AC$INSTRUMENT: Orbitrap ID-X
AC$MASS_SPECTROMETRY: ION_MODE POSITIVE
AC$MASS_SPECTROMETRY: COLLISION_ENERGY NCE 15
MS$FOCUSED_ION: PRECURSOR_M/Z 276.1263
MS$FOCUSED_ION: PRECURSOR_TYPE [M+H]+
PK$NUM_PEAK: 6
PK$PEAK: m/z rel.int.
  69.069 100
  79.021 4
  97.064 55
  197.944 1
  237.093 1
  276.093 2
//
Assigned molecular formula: C12H21NO4S. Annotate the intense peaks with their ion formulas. 97.064 C6H9O+; 79.021 C2H7OS+; 69.069 C5H9+. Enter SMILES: N(C(=O)C1CCCC1)S(=O)(=O)CC1CCCCO1.
